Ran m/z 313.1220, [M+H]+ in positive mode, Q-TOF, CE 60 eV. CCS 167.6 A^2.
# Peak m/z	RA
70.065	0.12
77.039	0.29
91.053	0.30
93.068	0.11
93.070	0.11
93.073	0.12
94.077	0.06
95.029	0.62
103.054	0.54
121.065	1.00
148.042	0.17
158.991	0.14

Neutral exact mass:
312.1144
Which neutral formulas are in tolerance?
C14H20N2O4S (+1.1 ppm), C15H16N6S (-3.2 ppm), C11H24N2O4S2 (-9.7 ppm); 51 CHNOPSFCl formulas within 10 ppm
Formula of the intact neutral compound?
C14H20N2O4S
Characteristic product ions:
70.065 = pyrrolinium (proline/pyrrolidine immonium)
What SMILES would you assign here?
CS(=O)(=O)N1CCCC1C(=O)NC1CCCc2occc21
